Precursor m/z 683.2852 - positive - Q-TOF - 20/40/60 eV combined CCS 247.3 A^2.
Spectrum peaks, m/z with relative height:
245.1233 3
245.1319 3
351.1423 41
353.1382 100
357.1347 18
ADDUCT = [2M+Na]+
FORMULA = C20H18N4O
RDBE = 14
GROUPS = amide; benzene ring; indole; imidazole
SMILES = [nH]1ccc2cccc(C(=O)NCc3nccn3Cc3ccccc3)c12
